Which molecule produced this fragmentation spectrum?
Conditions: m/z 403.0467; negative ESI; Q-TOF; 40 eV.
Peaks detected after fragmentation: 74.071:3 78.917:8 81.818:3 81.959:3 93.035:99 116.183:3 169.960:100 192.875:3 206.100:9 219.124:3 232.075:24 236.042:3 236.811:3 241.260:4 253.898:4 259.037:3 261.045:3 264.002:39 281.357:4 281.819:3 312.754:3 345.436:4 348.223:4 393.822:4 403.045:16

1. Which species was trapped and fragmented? [M-H]-
2. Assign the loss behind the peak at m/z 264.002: C7H6FNO
3. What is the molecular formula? C19H18BrFN2O2
4. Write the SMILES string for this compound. O=C(Nc1ccc(Br)cc1)C1CCN(C(=O)c2ccc(F)cc2)CC1
